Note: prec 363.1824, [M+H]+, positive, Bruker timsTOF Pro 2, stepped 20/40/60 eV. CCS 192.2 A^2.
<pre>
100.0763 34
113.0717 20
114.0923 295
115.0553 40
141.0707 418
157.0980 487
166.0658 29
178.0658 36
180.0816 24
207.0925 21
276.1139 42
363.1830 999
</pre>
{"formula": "C21H22N4O2", "fragments": "276.1139 C17H14N3O+, 178.0658 C13H8N+, 141.0707 C11H9+, 114.0923 C6H12NO+, 100.0763 C5H10NO+", "diagnostic_ions": "100.0763 = methylene-morpholinium", "rdbe": "13", "smiles": "c1cccc2c(Cc3nc(C#N)c(NCCN4CCOCC4)o3)cccc12"}
